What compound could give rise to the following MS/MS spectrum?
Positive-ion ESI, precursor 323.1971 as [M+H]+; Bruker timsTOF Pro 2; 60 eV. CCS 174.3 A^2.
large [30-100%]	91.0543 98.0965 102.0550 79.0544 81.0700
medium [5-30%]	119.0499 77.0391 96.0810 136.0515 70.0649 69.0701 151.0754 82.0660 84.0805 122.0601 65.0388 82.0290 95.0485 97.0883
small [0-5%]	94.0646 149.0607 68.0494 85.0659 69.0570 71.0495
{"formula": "C17H26N2O4", "smiles": "COc1cc(CCNC(=O)N2CCCC(OC)CC2)ccc1O"}
